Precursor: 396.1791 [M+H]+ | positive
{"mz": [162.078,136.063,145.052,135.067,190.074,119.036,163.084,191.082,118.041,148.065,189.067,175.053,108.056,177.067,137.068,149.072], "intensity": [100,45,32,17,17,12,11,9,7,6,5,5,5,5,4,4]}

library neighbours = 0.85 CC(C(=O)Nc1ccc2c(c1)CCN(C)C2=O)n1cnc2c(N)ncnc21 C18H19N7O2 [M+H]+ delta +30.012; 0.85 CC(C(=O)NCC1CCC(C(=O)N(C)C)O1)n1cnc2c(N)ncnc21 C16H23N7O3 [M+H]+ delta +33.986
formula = C19H21N7O3
precursor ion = C19H22N7O3+
diagnostic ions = 136.063 = protonated adenine
groups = amide; lactam; methoxy; benzene ring; imidazole; pyrimidine
smiles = COc1cc(NC(=O)C(C)n2cnc3c(N)ncnc32)ccc1N1CCCC1=O
instrument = Bruker timsTOF Pro 2
collision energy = 60 eV
ccs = 159.0
